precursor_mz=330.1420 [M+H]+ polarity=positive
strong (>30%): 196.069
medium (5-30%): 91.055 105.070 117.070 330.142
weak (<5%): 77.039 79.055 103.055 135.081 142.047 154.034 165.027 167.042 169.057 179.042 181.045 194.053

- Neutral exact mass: 329.1340
- Deduce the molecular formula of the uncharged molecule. C18H17F2N3O
- Annotate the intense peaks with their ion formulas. 196.069 C9H8F2N3+; 167.042 C8H5F2N2+; 105.070 C8H9+
- Functional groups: alcohol, benzene ring, pyrimidine, aryl fluoride
- Which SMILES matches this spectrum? CN(c1ncnc2cc(F)c(F)cc12)C(CCO)c1ccccc1
- Which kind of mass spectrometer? Bruker timsTOF Pro 2
- Which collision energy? 20/40/60 eV combined
- Collision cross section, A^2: 173.3
